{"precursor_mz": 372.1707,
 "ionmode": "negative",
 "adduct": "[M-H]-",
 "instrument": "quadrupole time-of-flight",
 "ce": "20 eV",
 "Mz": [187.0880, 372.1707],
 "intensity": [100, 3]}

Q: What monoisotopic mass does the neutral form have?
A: 373.1790
Q: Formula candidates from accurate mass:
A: C15H27N5O4S (-1.1 ppm), C15H24F5N3O2 (-2.4 ppm), C23H23N3O2 (-2.8 ppm), C17H28ClN3O4 (+3.1 ppm), C15H27ClF3N3O2 (+9.6 ppm); 64 CHNOPSFCl formulas within 10 ppm
Q: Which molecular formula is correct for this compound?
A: C23H23N3O2
Q: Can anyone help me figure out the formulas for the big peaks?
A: 187.0880 C11H11N2O-
Q: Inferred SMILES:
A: O=C(NCC1C2Cc3ccccc3C12)N1CCC2(C1)C(=O)Nc1ccccc12
